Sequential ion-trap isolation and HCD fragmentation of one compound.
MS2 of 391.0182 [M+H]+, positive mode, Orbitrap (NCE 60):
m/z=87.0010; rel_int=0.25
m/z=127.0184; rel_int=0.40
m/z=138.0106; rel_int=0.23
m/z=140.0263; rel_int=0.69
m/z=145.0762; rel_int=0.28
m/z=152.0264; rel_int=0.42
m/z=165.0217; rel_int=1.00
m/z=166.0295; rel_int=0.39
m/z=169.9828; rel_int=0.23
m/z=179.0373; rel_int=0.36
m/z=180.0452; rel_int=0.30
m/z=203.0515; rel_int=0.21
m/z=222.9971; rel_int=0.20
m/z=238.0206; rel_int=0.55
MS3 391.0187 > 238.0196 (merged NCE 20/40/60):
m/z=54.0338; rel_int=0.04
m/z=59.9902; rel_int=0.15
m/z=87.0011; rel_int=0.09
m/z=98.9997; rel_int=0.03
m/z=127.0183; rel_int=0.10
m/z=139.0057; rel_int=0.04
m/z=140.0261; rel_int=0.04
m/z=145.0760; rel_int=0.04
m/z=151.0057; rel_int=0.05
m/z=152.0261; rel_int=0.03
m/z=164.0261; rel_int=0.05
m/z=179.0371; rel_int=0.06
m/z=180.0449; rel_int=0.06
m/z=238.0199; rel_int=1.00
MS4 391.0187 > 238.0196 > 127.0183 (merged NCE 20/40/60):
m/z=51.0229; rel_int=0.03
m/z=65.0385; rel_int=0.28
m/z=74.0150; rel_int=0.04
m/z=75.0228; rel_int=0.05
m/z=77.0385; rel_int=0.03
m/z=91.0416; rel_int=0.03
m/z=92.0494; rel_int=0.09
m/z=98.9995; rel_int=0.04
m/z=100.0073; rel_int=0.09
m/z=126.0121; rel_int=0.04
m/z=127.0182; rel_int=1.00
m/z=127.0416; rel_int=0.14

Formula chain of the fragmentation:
C17H13Cl2N4OS+ -(C7H4ClNO)-> C10H9ClN3S+ -(C4H3N2S)-> C6H6ClN+
{"formula": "C17H12Cl2N4OS", "smiles": "O=C1CN2NC(=S)N(c3ccc(Cl)cc3)C2=CN1c1ccc(Cl)cc1"}
